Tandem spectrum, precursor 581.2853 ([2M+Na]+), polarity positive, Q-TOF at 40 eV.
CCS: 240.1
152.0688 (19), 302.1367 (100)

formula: C15H21NO4
smiles: COCCN(CCC(=O)O)C(=O)c1cc(C)cc(C)c1
name: 3-[1-(3,5-dimethylphenyl)-N-(2-methoxyethyl)formamido]propanoic acid
